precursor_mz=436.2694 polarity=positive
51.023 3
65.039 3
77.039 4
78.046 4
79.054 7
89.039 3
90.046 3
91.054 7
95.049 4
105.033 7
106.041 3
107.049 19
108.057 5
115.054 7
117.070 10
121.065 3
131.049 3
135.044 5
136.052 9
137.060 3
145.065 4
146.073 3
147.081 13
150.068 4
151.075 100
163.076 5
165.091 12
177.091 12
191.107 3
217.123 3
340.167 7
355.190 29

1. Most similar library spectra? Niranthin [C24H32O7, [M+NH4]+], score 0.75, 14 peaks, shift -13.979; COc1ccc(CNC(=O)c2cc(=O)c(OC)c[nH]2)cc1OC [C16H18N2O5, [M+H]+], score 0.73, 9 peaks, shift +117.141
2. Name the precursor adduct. [M+NH4]+
3. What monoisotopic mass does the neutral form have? 418.2355
4. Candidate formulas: C24H34O6 (+0.1 ppm), C13H27F5N10 (+3.7 ppm), C17H32ClFN8O (-3.8 ppm); 42 CHNOPSFCl formulas within 5 ppm
5. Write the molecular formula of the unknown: C24H34O6
6. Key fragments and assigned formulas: 355.190 C22H27O4+, 177.091 C11H13O2+, 165.091 C10H13O2+, 151.075 C9H11O2+, 147.081 C10H11O+, 136.052 C8H8O2+, 117.070 C9H9+, 107.049 C7H7O+
7. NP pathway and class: Shikimates and Phenylpropanoids; Lignans; Dibenzylbutane lignans
8. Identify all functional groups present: methoxy, benzene ring
9. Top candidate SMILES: COCC(Cc1ccc(OC)c(OC)c1)C(COC)Cc1ccc(OC)c(OC)c1
10. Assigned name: Phyllanthin
11. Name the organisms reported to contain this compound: Phyllanthus niruri, Phyllanthus amarus, Phyllanthus urinaria, Phyllanthus debilis
12. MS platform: Orbitrap ID-X, MSn scans merged into one pseudo-MS2
13. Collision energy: NCE 15/20/40/60 merged
